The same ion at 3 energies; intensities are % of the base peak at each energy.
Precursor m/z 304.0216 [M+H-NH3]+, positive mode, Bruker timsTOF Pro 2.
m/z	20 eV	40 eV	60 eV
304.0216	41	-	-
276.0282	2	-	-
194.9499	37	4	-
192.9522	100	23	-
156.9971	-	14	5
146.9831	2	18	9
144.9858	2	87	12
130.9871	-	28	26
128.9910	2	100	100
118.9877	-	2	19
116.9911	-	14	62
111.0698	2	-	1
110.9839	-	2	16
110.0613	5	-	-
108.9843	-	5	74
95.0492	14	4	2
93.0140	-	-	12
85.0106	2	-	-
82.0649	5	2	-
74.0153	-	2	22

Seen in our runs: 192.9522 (C6H3ClFO2S+) tops the low-energy scan, 128.9910 (C6H3ClF+) tops the high-energy scan.
FRAGMENTS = 192.9522 C6H3ClFO2S+, 156.9971 C6H5O3S+, 128.9910 C6H3ClF+, 108.9843 C6H2Cl+, 95.0492 C6H7O+, 93.0140 C6H2F+, 74.0153 C6H2+
FORMULA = C12H14ClFN2O3S
SMILES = NC(=O)CC1(CNS(=O)(=O)c2ccc(Cl)cc2F)CC1
